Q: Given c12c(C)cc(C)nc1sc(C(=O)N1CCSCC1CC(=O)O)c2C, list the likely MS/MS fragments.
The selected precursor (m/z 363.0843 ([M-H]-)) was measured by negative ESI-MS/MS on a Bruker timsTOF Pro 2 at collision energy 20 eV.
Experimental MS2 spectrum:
[73.011,0.450[C3H5S-]  176.052,0.105[C10H10NS-]  176.057,0.087  177.056,0.142  259.091,1.000[C14H15N2OS-]  319.094,0.591[C16H19N2OS2-]  363.082,0.705[C17H19N2O3S2-]]
Collision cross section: 193.2
